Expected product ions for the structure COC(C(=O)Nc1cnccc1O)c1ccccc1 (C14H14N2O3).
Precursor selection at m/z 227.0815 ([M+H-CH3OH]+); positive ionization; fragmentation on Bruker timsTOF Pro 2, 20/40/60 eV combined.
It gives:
78.034	5
82.029	6
121.040	39
184.076	7
197.072	13
198.079	11
199.087	100
227.082	42
